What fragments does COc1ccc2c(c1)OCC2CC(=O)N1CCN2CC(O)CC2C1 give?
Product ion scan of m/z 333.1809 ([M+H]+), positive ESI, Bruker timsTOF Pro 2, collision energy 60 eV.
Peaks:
peakList:
- [77.0389, 5, "C6H5+"]
- [78.0462, 3, "C6H6+"]
- [91.0546, 7, "C7H7+"]
- [96.0809, 5, "C6H10N+"]
- [97.0771, 4, "C5H9N2+"]
- [121.0650, 100, "C8H9O+"]
- [125.1079, 3, "C7H13N2+"]
- [141.1026, 2, "C7H13N2O+"]
- [143.1185, 6, "C7H15N2O+"]
- [149.0602, 18, "C9H9O2+"]
Ion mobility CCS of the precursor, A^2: 169.7
